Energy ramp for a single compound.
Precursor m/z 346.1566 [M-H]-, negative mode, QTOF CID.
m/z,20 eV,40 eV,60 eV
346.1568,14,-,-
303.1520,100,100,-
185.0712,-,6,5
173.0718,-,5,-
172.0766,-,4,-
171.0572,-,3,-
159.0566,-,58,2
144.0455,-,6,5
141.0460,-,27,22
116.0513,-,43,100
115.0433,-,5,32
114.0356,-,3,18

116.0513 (C8H6N-) becomes the base peak at high energy, while 303.1520 (C20H19N2O-) holds that role at low energy.
FRAGMENTS	303.1520 C20H19N2O-; 159.0566 C9H7N2O-; 141.0460 C9H5N2-; 116.0513 C8H6N-; 115.0433 C8H5N-; 114.0356 C8H4N-
FORMULA	C21H21N3O2
SMILES	NC(=O)C1(c2ccccc2)CCN(C(=O)c2cccc3cc[nH]c23)CC1
